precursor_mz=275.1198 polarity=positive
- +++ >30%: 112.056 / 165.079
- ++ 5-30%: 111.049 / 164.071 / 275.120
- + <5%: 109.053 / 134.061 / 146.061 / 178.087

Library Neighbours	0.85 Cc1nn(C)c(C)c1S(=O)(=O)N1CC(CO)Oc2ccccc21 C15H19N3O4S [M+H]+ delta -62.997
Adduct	[M+H]+
Candidate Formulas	C16H19O2P (+0.9 ppm), C15H15FN2O2 (+2.8 ppm), C12H19FN2O2S (-9.5 ppm); 24 CHNOPSFCl formulas within 10 ppm
Formula	C15H15FN2O2
Rdbe	9
Smiles	OCC1CN(Cc2cncc(F)c2)c2ccccc2O1
Instrument	Bruker timsTOF Pro 2
Collision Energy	20 eV
Ccs	164.2
